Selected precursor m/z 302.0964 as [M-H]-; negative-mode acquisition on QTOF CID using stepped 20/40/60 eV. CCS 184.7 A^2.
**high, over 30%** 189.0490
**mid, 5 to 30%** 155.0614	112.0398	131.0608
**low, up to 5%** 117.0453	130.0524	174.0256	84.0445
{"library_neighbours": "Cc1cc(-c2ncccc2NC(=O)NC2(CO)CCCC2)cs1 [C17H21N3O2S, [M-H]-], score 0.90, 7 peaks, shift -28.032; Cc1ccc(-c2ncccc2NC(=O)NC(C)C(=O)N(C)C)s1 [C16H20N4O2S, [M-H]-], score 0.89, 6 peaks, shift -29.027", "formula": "C15H17N3O2S", "smiles": "Cc1ccc(-c2ncccc2NC(=O)NC2(CO)CC2)s1"}
